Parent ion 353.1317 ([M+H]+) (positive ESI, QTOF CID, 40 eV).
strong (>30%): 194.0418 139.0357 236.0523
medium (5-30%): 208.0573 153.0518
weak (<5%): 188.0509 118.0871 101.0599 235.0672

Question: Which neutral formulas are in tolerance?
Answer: C16H23ClF2O4 (-2.5 ppm), C17H18F2N2O4 (+2.7 ppm), C14H22ClF5O2 (+4.5 ppm); 89 CHNOPSFCl formulas within 10 ppm
Question: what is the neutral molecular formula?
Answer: C17H18F2N2O4
Question: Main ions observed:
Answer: 236.0523 C12H8F2NO2+; 208.0573 C11H8F2NO+; 194.0418 C10H6F2NO+
Question: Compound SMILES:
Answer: O=C(CCc1ncc(-c2c(F)cccc2F)o1)NCC1COCCO1
